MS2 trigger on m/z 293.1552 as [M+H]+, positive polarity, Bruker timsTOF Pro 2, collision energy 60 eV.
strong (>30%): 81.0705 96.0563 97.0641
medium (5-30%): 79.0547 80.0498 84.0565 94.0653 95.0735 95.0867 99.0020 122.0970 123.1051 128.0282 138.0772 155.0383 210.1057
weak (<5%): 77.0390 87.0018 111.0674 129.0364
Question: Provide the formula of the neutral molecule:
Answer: C13H20N6S
Question: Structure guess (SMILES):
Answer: C1CCC(Cc2nnc(NCc3cnnn3C)s2)CC1
